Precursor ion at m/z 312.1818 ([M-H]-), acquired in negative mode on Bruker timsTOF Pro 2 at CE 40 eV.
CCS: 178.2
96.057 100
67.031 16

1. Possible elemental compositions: C9H27N7O3S (-1.7 ppm), C17H31NS2 (-2.3 ppm), C17H23N5O (-3.8 ppm), C17H28FNOS (+4.8 ppm), C9H24FN7O4 (+5.4 ppm); 19 CHNOPSFCl formulas within 10 ppm
2. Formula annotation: C17H23N5O
3. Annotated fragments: 96.057 C4H6N3-, 67.031 C3H3N2-
4. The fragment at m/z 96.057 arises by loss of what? C13H16N2O
5. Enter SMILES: C1CCCN1c1cccc(C(C)NC(=O)NCc2cc[nH]n2)c1
